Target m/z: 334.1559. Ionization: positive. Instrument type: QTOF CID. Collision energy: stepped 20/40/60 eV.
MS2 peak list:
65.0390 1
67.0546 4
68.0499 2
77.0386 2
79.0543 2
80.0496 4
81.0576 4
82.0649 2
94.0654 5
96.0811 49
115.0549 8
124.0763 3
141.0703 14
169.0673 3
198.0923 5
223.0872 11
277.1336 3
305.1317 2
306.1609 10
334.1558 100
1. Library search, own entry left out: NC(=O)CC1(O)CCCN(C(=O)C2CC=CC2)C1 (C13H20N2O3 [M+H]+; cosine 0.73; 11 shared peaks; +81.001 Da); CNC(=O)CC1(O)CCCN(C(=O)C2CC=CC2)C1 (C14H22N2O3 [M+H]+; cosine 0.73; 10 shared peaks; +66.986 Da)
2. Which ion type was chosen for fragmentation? [M+H]+
3. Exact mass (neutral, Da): 333.1477
4. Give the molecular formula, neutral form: C20H19N3O2
5. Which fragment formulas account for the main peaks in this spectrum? 306.1609 C19H20N3O+; 223.0872 C14H11N2O+; 141.0703 C11H9+; 96.0811 C6H10N+; 94.0654 C6H8N+; 81.0576 C5H7N+; 80.0496 C5H6N+; 67.0546 C5H7+
6. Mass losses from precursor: CO (carbon monoxide) to 306.1609
7. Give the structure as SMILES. c1ccc(Oc2cccc(-c3noc(C45CCN(CC4)C5)n3)c2)cc1
8. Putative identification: 4-[3-(3-phenoxyphenyl)-1,2,4-oxadiazol-5-yl]-1-azabicyclo[2.2.1]heptane
